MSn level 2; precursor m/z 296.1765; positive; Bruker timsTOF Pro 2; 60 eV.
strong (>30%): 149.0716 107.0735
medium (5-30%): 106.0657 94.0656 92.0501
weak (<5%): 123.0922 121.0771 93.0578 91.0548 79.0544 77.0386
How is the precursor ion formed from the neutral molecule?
[M+H]+
Which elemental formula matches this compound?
C18H21N3O
Candidate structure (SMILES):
C(NC(=O)NC1(C)Cc2ccccc2C1)c1ccc(C)nc1
Identity:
3-(2-methyl-2,3-dihydro-1H-inden-2-yl)-1-[(6-methylpyridin-3-yl)methyl]urea
